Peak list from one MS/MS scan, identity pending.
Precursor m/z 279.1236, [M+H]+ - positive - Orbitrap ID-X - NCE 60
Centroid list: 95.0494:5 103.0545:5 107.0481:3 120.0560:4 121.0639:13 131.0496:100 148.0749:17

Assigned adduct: [M+H]+. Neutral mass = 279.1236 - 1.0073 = 278.1163 Da.
The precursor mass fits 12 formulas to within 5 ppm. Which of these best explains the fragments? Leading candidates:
C16H14N4O -1.6 ppm, 100%
C8H16ClFN8 -2.6 ppm, 79%
C11H14F4N4 +3.1 ppm, 29%
C15H18O5 +3.2 ppm, 75%
Since C16H14N4O explains more fragment intensity than any rival, it was chosen (-1.6 ppm, RDBE 12).
Interpretation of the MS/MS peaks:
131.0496 C9H7O+, loss of C7H8N4
120.0560 C6H6N3+, loss of C10H9NO
103.0545 C8H7+, loss of C8H8N4O
Observed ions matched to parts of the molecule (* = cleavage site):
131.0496 *Cc1ccc2occc2c1
120.0560 *c1cnc2n[nH]c(*)c2c1
The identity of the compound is Cc1[nH]nc2ncc(NCc3ccc4occc4c3)cc12, formula C16H14N4O.
